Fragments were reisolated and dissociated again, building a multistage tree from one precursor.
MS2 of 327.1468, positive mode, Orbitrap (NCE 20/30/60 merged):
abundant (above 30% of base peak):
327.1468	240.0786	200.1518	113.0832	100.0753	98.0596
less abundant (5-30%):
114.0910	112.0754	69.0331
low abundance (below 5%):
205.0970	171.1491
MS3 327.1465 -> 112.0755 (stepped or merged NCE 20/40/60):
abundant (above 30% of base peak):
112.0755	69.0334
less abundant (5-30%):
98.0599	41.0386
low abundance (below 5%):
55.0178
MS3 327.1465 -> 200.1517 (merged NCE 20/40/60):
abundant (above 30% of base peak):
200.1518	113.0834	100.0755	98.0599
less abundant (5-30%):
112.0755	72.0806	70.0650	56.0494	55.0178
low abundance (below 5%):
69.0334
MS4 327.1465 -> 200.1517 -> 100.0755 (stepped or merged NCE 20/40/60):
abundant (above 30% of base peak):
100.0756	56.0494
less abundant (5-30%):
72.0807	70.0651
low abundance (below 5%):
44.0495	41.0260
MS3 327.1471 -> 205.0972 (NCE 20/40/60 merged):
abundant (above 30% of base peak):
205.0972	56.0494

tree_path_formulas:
C16H24ClN2O3+ -(C10H14ClNO2)-> C6H10NO+
C16H24ClN2O3+ -(C6H4ClO)-> C10H20N2O2+ -(C5H10NO)-> C5H10NO+
C16H24ClN2O3+ -(C5H11ClO)-> C11H13N2O2+
1. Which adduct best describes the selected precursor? [M+H]+
2. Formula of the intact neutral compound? C16H23ClN2O3
3. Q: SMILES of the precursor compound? CC(C)(Oc1ccc(Cl)cc1)C(=O)NCCN1CCOCC1
